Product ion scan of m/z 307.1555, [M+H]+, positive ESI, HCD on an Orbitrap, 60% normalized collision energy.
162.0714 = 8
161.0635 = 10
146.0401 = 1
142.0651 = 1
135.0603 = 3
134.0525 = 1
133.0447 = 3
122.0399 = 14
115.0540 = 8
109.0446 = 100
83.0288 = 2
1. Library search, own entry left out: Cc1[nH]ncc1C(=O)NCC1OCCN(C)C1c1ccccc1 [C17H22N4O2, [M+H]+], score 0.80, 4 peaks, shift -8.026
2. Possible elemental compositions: C15H27FOS2 (-1.7 ppm), C10H22N6O3S (+2.7 ppm), C15H19FN4O2 (-3.2 ppm), C7H21ClF2N8O (-4.1 ppm), C17H22O5 (+4.9 ppm); 14 CHNOPSFCl formulas within 5 ppm
3. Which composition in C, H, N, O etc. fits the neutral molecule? C15H19FN4O2
4. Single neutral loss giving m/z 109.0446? C8H14N4O2
5. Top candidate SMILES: CC(C)(C)OC(=O)NCc1cn(Cc2ccccc2F)nn1
